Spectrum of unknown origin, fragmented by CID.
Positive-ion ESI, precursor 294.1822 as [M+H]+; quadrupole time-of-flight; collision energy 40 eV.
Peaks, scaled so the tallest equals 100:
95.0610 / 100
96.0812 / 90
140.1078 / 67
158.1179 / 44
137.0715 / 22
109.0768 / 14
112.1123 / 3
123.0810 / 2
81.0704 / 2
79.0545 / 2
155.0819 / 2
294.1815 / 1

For [M+H]+ the neutral molecule weighs 294.1822 - 1.0073 = 293.1749.
14 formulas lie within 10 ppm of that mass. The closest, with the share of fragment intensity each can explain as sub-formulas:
C8H23N9OS +1.0 ppm, 94%
C15H23N3O3 +3.3 ppm, 100%
C9H24N7O2P +6.9 ppm, 94%
C8H20FN9O2 +8.6 ppm, 94%
C10H21F2N7O -9.0 ppm, 94%
The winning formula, C15H23N3O3, shows a +3.3 ppm deviation and RDBE 6.
Reading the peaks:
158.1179 C8H16NO2+, loss of C7H8N2O
140.1078 C8H14NO+, loss of C7H10N2O2
137.0715 C7H9N2O+, loss of C8H15NO2
109.0768 C6H9N2+, loss of C9H15NO3
96.0812 C6H10N+, loss of C9H14N2O3
95.0610 C5H7N2+, loss of C10H17NO3
Which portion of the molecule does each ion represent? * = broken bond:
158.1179 *N1CCCC(CCC(=O)O)C1
137.0715 *C(=O)CCc1ccnn1C
109.0768 *CCc1ccnn1C
96.0812 *CC1CCCN(*)C1
Answer: C15H23N3O3, Cn1nccc1CCC(=O)N1CCCC(CCC(=O)O)C1
